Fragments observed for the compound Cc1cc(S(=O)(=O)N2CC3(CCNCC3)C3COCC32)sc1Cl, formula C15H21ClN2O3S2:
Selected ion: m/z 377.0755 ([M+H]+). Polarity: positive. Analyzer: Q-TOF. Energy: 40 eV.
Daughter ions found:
# major (>30%)
151.124,194.934,377.076
# moderate (5-30%)
82.066,94.066,95.074,96.082,108.081,118.972,122.097,124.113,130.972,146.967,165.139,181.134,245.096
CCS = 192.6
